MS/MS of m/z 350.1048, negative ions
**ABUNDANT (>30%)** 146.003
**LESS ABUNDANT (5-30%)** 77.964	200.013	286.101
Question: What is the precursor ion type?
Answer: [M+Cl]-
Question: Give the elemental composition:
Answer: C12H21N5O3S
Question: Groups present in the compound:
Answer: amide, secondary amine, sulfonamide, piperazine, pyrazole
Question: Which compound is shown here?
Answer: 1-[3-(3,5-dimethylpiperazin-1-yl)-3-oxopropyl]-1H-pyrazole-4-sulfonamide
Question: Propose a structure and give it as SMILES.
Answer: CC1CN(C(=O)CCn2cc(S(N)(=O)=O)cn2)CC(C)N1
Question: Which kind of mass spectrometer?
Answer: Bruker timsTOF Pro 2
Question: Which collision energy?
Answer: 40 eV
Question: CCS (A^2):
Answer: 177.2
